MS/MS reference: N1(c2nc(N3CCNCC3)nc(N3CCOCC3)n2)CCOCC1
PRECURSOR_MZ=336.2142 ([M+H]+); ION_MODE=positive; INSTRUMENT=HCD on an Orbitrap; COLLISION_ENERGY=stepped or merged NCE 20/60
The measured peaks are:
70.065 7
138.066 6
181.108 5
223.130 5
249.146 7
267.156 7
293.172 43
336.214 100
